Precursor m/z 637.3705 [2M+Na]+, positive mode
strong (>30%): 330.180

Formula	C16H25N3O3
Instrument	Bruker timsTOF Pro 2
Collision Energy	20 eV
Ccs	252.6
